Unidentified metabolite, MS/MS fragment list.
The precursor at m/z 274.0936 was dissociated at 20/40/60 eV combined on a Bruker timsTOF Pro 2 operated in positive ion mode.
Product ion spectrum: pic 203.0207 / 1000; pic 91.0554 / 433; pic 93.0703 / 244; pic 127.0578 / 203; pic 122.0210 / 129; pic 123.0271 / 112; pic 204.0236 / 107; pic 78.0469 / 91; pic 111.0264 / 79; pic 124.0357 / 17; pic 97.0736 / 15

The [M+H-NH3]+ assignment implies a neutral mass of 274.0936 + 16.0193 = 290.1129 Da.
Of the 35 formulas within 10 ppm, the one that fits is C12H22N2O2S2 (+2.1 ppm, RDBE 3).
Explained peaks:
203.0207 C8H11O2S2+, loss of C4H9N
127.0578 C7H11S+, loss of C5H9NO2S
123.0271 C7H7S+, loss of C5H13NO2S
Assign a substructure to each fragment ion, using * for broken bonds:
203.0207 *S(=O)(=O)c1ccc(C(C)(C)C)s1
Formula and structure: C12H22N2O2S2; CC(C)(N)CNS(=O)(=O)c1ccc(C(C)(C)C)s1
